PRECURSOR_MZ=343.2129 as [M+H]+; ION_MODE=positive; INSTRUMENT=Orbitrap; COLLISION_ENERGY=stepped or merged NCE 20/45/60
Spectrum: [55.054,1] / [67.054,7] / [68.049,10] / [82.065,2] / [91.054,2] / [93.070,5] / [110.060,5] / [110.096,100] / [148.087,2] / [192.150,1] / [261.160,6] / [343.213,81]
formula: C19H26N4O2
smiles: Cc1cnn(C2CC3CCC(C2)N3C(=O)CCc2c(C)noc2C)c1
